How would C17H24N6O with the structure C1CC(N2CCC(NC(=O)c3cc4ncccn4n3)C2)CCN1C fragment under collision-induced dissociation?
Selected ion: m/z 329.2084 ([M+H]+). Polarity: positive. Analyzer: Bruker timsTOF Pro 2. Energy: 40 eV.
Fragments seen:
70.066:5% C4H8N+; 96.081:5% C6H10N+; 98.097:100% C6H12N+; 258.136:6% C13H16N5O+
